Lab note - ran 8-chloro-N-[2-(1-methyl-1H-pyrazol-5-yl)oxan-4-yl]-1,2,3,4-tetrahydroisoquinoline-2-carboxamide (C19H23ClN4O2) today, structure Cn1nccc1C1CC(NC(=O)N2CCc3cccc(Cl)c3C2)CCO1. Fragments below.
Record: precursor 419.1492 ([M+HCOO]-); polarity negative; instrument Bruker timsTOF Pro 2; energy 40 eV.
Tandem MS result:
m/z,相対強度
130.0653,7
148.0883,6
150.0091,6
164.0269,100
166.0432,18
206.0921,10
373.1300,3
373.1391,7
374.1549,2
